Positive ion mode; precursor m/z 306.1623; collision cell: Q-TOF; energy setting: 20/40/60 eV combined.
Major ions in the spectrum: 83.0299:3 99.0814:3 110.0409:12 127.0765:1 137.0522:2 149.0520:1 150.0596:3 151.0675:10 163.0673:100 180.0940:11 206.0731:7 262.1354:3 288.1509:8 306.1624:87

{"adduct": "[M+H]+", "formula": "C16H20FN3O2", "smiles": "CC1OCCCC1C(=O)NCCc1nc2cc(F)ccc2[nH]1", "name": "N-[2-(5-fluoro-1H-1,3-benzodiazol-2-yl)ethyl]-2-methyloxane-3-carboxamide"}
